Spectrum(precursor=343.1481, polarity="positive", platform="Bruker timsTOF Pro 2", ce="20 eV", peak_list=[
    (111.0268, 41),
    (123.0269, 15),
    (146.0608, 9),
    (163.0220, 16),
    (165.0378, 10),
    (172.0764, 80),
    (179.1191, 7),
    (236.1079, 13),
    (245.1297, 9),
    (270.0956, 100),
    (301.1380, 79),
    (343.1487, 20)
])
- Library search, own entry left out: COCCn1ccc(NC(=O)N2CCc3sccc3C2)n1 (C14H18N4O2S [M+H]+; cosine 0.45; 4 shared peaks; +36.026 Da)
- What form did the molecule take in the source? [M+H]+
- Composition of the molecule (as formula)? C19H22N2O2S
- Substructure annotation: amide; benzene ring; thiophene
- Please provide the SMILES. CC(=O)N(C)Cc1cccc(NC(=O)C2CC2c2ccc(C)s2)c1
